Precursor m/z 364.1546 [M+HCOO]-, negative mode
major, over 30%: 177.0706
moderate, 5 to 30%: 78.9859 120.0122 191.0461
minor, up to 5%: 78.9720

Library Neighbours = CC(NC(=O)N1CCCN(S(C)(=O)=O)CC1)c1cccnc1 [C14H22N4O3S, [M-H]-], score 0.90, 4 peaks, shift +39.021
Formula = C13H25N3O4S
Precursor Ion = C14H26N3O6S-
Fragments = 177.0706 C6H13N2O2S-; 120.0122 C3H6NO2S-; 78.9859 CH3O2S-
Smiles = CC1(C)OCCC1NC(=O)N1CCCN(S(C)(=O)=O)CC1
Instrument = Bruker timsTOF Pro 2
Collision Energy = 40 eV
Ccs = 181.6
